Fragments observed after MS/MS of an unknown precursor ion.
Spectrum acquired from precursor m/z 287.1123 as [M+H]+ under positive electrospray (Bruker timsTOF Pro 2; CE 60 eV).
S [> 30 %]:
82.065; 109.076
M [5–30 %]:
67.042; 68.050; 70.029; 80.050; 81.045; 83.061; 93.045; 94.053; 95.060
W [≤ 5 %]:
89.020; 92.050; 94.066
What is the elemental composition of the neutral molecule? C12H13F3N4O. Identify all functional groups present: pyrazole; trifluoromethyl. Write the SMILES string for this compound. CC(c1cnn(C)c1)c1nc(C2(C(F)(F)F)CC2)no1.
